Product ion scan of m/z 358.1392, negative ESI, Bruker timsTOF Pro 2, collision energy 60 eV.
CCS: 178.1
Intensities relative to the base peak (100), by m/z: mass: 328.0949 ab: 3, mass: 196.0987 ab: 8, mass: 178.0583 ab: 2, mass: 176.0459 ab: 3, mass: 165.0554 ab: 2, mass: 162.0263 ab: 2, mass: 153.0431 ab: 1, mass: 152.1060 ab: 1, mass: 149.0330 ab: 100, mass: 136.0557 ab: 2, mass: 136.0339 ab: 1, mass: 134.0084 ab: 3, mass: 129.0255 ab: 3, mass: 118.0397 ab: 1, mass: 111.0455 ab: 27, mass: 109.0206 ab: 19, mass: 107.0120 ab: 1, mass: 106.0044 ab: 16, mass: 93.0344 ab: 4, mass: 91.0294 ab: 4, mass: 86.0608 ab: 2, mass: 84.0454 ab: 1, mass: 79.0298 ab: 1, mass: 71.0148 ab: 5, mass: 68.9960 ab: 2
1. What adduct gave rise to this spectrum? [M-H]-
2. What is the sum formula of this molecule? C16H20F3N3O3
3. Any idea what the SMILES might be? CN(Cc1cn(C)nc1C(F)(F)F)C(=O)C1CC2(CC(C(=O)O)C2)C1
4. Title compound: 6-[methyl({[1-methyl-3-(trifluoromethyl)-1H-pyrazol-4-yl]methyl})carbamoyl]spiro[3.3]heptane-2-carboxylic acid
